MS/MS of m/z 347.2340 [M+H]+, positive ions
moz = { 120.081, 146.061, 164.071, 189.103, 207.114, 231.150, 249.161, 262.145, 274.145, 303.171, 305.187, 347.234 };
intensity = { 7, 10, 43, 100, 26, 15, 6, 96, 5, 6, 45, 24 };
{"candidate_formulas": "C20H30N2O3 (+3.1 ppm), C18H32F2N2S (+3.7 ppm), C10H28F2N8O3 (+4.3 ppm), C13H27FN8O2 (+7.6 ppm); 19 CHNOPSFCl formulas within 10 ppm", "formula": "C20H30N2O3", "fragments": "305.187 C17H25N2O3+; 262.145 C15H20NO3+; 207.114 C11H15N2O2+; 189.103 C11H13N2O+; 164.071 C9H10NO2+", "neutral_losses": "C3H6 (propene) to 305.187", "smiles": "CC(C)N1CCN(c2ccc(C(=O)OCC3CCCCO3)cc2)CC1", "instrument": "Bruker timsTOF Pro 2", "collision_energy": "40 eV", "ccs": "202.9"}
